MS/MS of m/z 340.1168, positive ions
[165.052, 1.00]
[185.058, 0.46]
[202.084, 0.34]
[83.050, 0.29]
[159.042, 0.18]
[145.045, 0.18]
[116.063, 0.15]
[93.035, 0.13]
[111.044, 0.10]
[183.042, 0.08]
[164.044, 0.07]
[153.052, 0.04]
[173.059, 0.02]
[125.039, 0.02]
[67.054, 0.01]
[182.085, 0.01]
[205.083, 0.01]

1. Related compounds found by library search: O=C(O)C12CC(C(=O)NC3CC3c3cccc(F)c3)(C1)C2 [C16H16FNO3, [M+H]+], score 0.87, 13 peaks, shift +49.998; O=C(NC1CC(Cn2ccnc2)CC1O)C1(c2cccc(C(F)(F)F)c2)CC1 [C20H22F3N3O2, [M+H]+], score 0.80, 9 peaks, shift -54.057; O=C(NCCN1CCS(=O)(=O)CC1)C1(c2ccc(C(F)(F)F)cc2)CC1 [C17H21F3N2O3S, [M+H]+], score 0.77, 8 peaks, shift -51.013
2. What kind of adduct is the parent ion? [M+H]+
3. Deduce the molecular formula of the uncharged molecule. C17H16F3NO3
4. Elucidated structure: O=C(O)C12CC(C(=O)NC3CC3c3ccc(C(F)(F)F)cc3)(C1)C2
5. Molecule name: rac-3-{[(1R,2S)-2-[4-(trifluoromethyl)phenyl]cyclopropyl]carbamoyl}bicyclo[1.1.1]pentane-1-carboxylic acid
6. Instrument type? Bruker timsTOF Pro 2
7. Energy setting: 40 eV
